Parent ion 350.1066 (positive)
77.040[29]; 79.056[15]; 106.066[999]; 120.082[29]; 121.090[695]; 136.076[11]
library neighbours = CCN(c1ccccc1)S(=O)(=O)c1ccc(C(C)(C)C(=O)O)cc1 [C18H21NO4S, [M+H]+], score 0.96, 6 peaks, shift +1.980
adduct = [M+H]+
candidate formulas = C17H19NO5S (+2.7 ppm), C15H16FN5O2S (-4.4 ppm), C15H18F3NO3S (+9.7 ppm); 83 CHNOPSFCl formulas within 10 ppm
formula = C17H19NO5S
precursor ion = C17H20NO5S+
fragments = 121.090 C8H11N+; 106.066 C7H8N+
diagnostic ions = 77.040 = phenyl
name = 2-ethoxy-5-[ethyl(phenyl)sulfamoyl]benzoic acid
smiles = CCOc1ccc(S(=O)(=O)N(CC)c2ccccc2)cc1C(=O)O
instrument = Bruker timsTOF Pro 2
collision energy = stepped 20/40/60 eV
ccs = 175.1
